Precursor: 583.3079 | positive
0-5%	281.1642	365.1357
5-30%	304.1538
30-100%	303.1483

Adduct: [2M+Na]+
Formula: C15H21FN2O2
Precursor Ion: C30H42F2N4NaO4+
Instrument: Bruker timsTOF Pro 2
Collision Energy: 40 eV
Ccs: 233.9
